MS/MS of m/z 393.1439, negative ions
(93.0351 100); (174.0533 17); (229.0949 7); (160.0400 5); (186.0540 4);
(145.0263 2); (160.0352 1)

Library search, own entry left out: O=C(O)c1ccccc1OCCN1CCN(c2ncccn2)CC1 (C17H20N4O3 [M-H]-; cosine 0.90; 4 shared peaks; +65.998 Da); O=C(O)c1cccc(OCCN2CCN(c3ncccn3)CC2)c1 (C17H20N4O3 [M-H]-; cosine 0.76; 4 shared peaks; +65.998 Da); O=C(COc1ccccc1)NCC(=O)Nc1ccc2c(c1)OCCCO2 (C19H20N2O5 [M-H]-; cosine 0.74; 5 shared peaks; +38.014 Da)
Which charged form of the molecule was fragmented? [M-H]-
Candidate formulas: C20H21F3N2O3 (+1.9 ppm), C18H18F4N6 (-4.4 ppm), C14H24ClFN6O4 (-5.0 ppm); 136 CHNOPSFCl formulas within 10 ppm
Which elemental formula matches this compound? C20H21F3N2O3
Any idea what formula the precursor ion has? C20H20F3N2O3-
Major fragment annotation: 229.0949 C11H12F3N2-, 174.0533 C8H7F3N-, 93.0351 C6H5O-
Annotation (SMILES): O=C(O)c1ccccc1OCCN1CCN(c2cccc(C(F)(F)F)c2)CC1
MS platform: Bruker timsTOF Pro 2
Collision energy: 40 eV
CCS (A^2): 196.6
